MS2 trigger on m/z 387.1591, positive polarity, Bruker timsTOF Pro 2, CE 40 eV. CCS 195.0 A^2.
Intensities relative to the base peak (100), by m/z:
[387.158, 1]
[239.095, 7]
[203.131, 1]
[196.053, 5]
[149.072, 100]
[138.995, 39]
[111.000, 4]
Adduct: [M+H]+
Precursor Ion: C20H24ClN4O2+
Formula: C20H23ClN4O2
Smiles: O=C(c1ccc(Cl)cc1)N1CCCN(C(=O)c2[nH]nc3c2CCCC3)CC1
Name: 3-[4-(4-chlorobenzoyl)-1,4-diazepane-1-carbonyl]-4,5,6,7-tetrahydro-2H-indazole
